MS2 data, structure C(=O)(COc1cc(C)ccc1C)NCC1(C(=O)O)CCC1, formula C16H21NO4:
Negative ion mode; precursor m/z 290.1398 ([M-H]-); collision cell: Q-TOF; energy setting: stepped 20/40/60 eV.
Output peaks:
120.082;54(C8H10N-) 121.066;80(C8H9O-) 128.072;22(C6H10NO2-) 178.088;41(C10H12NO2-) 290.140;100(C16H20NO4-)
Collision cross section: 173.5
